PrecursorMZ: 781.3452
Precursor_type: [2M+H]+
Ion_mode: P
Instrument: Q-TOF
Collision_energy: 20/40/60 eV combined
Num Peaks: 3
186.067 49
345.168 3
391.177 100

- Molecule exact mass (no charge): 390.1692
- Anyone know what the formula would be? C22H22N4O3
- Substance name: 1-[2-methyl-4-(1H-1,2,4-triazol-1-yl)benzoyl]-4-phenylpiperidine-4-carboxylic acid
- Structure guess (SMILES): Cc1cc(-n2cncn2)ccc1C(=O)N1CCC(C(=O)O)(c2ccccc2)CC1
